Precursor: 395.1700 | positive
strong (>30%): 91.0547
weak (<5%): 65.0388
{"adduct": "[M+H]+", "formula": "C19H21F3N4O2", "fragments": "91.0547 C7H7+", "groups": "tertiary amine; urea; benzene ring; pyrrolidine; trifluoromethyl", "smiles": "O=C(NCc1cc(C(F)(F)F)on1)N1CC2CCN(Cc3ccccc3)C2C1", "instrument": "Bruker timsTOF Pro 2", "collision_energy": "60 eV", "ccs": "182.2"}
